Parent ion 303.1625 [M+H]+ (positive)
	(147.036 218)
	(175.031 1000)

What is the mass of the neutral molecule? 302.1543
Which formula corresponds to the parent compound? C16H19FN4O
Formula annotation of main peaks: 175.031 C9H4FN2O+; 147.036 C8H4FN2+
DBE: 9
Which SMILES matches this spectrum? CC(N)C1CCCN(C(=O)c2cc(F)cc3nccnc23)C1
Instrument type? Bruker timsTOF Pro 2
Which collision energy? 40 eV
Collision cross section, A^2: 168.4
